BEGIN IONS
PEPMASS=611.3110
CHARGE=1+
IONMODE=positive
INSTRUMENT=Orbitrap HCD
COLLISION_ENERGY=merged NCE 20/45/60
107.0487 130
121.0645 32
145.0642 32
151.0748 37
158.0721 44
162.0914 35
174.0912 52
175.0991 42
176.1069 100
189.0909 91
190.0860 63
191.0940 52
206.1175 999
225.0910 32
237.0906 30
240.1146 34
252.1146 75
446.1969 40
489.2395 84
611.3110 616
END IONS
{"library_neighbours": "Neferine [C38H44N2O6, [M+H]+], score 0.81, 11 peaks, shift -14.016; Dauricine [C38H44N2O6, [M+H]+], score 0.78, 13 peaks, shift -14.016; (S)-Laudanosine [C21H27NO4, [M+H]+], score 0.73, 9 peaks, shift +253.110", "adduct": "[M+H]+", "candidate_formulas": "C29H52ClFN2O4S2 (-0.6 ppm), C37H42N2O6 (-0.9 ppm), C24H45Cl2F5N8 (-4.5 ppm); 246 CHNOPSFCl formulas within 5 ppm", "formula": "C37H42N2O6", "precursor_ion": "C37H43N2O6+", "fragments": "489.2395 C29H33N2O5+, 206.1175 C12H16NO2+, 189.0909 C12H13O2+, 176.1069 C11H14NO+, 107.0487 C7H7O+", "class": "Organoheterocyclic compounds > Isoquinolines and derivatives > Benzylisoquinolines", "name": "Liensinine", "smiles": "COc1cc2c(cc1OC)C(Cc1ccc(O)c(Oc3cc4c(cc3OC)CCN(C)C4Cc3ccc(O)cc3)c1)N(C)CC2", "reported_from": "Nelumbo nucifera"}
